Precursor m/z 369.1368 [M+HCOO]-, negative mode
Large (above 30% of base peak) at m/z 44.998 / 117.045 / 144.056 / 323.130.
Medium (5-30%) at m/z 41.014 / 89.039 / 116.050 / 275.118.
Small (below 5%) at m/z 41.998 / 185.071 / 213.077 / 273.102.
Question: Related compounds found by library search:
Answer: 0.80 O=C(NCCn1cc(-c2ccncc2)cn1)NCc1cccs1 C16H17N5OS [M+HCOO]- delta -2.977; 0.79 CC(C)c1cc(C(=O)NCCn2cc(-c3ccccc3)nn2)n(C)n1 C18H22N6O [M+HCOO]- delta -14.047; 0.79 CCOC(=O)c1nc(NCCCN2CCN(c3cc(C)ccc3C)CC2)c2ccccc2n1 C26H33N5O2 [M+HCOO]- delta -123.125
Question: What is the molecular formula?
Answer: C18H17FN4O
Question: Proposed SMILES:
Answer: Cc1cccc(C(=O)NCCn2cc(-c3ccccc3)nn2)c1F
Question: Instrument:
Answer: Orbitrap ID-X, MSn scans merged into one pseudo-MS2
Question: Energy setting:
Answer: stepped or merged NCE 15/20/40/60
